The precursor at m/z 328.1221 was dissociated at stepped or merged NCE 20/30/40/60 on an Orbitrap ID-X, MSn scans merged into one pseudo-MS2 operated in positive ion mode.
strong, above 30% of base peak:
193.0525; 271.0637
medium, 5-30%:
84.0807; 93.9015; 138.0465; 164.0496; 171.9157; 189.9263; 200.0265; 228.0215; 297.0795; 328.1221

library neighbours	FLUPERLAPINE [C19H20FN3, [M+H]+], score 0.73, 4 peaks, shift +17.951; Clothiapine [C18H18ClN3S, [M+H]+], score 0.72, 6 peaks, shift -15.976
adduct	[M+H]+
formula	C18H18ClN3O
fragments	271.0637 C15H12ClN2O+; 200.0265 C12H7ClN+; 193.0525 C10H10ClN2+; 164.0496 C12H6N+; 84.0807 C5H10N+
class	Benzoxazepines / Dibenzoxazepines
name	loxapine
smiles	CN1CCN(C2=Nc3ccccc3Oc3ccc(Cl)cc32)CC1
